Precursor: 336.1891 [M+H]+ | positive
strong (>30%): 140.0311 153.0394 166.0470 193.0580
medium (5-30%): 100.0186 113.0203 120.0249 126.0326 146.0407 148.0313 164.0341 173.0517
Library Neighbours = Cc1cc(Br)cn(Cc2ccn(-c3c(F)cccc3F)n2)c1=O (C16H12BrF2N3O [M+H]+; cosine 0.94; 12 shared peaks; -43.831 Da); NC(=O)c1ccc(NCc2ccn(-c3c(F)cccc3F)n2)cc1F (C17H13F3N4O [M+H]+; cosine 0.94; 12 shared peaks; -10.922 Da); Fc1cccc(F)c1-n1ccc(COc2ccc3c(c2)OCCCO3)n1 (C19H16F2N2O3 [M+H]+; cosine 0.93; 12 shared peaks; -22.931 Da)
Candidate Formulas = C15H24F3N3O2 (-0.7 ppm), C18H23F2N3O (+2.7 ppm), C13H23F6N3 (+6.6 ppm), C17H25N3O4 (-8.0 ppm); 25 CHNOPSFCl formulas within 10 ppm
Formula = C18H23F2N3O
Fragments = 193.0580 C10H7F2N2+; 113.0203 C6H3F2+
Smiles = CCC1(CO)CCN(Cc2ccn(-c3c(F)cccc3F)n2)CC1
Instrument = Bruker timsTOF Pro 2
Collision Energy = 60 eV
Ccs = 175.8
